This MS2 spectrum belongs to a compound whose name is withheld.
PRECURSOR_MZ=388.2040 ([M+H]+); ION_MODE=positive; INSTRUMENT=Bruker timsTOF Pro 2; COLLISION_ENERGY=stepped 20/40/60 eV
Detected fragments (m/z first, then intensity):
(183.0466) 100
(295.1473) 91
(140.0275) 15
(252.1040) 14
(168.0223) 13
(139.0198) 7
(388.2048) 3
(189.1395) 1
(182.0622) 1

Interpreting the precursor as [M+H]+ gives M = 388.2040 - 1.0073, i.e. 387.1967 Da.
Mass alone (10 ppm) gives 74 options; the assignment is C21H26FN3O3, error +2.3 ppm, RDBE 10.
Observed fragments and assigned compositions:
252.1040 C13H15FNO3+, loss of C8H12N2
183.0466 C9H8FO3+, loss of C12H19N3
139.0198 C7H4FO2+, loss of C14H23N3O
Substructure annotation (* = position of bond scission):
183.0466 *C(=O)c1c(F)ccc(OC)c1OC
Output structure COc1ccc(F)c(C(=O)NC2CCN(CCc3ccncc3)CC2)c1OC, formula C21H26FN3O3.
